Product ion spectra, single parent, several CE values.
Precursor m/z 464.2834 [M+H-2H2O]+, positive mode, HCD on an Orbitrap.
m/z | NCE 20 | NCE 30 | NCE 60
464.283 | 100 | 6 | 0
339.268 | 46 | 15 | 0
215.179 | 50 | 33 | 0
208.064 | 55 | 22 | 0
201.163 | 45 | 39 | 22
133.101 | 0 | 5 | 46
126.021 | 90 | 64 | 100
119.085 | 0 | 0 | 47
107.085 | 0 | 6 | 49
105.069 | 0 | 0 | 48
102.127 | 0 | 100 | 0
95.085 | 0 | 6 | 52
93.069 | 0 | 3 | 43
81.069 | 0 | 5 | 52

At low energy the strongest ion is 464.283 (C26H42NO4S+), but at high energy 126.021 (C2H8NO3S+) outgrows it.
1. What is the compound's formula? C26H45NO6S
2. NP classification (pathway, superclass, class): Terpenoids > Steroids
3. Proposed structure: O=C(CCC(C)C1CCC2C3C(O)CC4CC(O)CCC4(C)C3CCC12C)NCCS(=O)(=O)O
4. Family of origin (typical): Hominidae
